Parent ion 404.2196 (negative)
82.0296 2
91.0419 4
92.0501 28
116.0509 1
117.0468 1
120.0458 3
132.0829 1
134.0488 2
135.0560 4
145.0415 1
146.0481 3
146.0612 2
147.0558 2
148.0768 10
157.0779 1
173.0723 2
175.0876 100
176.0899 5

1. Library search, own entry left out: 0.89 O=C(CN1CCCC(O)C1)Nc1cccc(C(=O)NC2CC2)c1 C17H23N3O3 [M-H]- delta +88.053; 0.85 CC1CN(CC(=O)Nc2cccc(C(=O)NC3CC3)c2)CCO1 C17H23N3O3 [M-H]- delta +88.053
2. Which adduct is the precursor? [M+HCOO]-
3. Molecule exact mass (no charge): 359.2209
4. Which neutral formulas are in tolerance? C20H29N3O3 (+1.4 ppm), C20H29F4N (-6.2 ppm), C18H28F3N3O (+8.2 ppm); 28 CHNOPSFCl formulas within 10 ppm
5. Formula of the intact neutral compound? C20H29N3O3
6. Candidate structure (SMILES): CC(C)CC1CC(NC(=O)Nc2cccc(C(=O)NC3CC3)c2)CCO1
7. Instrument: Bruker timsTOF Pro 2
8. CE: 60 eV
9. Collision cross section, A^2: 206.6
